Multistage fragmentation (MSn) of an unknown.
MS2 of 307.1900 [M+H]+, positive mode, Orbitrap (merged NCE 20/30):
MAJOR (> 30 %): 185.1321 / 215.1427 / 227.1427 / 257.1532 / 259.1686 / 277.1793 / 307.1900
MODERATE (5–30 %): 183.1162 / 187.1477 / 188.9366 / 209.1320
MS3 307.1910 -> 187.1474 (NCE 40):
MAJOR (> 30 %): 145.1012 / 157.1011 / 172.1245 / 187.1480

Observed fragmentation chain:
C18H27O4+ -(C4H8O4)-> C14H19+
Proposed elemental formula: C18H26O4
Structure, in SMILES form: COC(=O)CCC1(C)C(C)=CC(=O)C23COCC2CCCC13
